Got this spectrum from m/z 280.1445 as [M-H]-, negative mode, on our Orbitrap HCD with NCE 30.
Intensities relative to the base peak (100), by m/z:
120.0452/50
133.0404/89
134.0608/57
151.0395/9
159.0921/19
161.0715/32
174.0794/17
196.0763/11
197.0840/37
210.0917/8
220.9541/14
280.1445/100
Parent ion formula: C17H18N3O-. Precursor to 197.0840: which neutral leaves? C4H7N2. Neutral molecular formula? C17H19N3O. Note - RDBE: 10. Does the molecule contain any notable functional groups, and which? phenol, aniline nitrogen, benzene ring. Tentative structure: Cc1ccc(N(CC2=NCCN2)c2cccc(O)c2)cc1. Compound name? phentolamine.
